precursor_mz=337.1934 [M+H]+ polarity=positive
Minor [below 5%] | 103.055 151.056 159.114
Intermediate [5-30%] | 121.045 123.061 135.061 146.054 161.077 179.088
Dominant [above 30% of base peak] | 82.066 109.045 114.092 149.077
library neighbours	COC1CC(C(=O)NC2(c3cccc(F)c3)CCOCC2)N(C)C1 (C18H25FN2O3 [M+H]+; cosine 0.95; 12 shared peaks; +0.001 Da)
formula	C18H25FN2O3
precursor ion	C18H26FN2O3+
rdbe	7
groups	amide; methoxy; tertiary amine; benzene ring; pyrrolidine; aryl fluoride
smiles	C1CC(NC(=O)C2CC(OC)CN2C)(c2ccc(F)cc2)CCO1
instrument	Bruker timsTOF Pro 2
collision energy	40 eV
ccs	178.9
